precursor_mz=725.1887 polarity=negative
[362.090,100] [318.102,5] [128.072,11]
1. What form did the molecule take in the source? [2M-H]-
2. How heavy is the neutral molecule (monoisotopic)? 363.0986
3. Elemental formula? C17H18ClN3O4
4. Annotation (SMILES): O=C(O)C1CCCN(C(=O)CCc2nc(-c3ccc(Cl)cc3)no2)C1
5. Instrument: Bruker timsTOF Pro 2
6. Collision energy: 40 eV
7. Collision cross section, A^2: 256.8
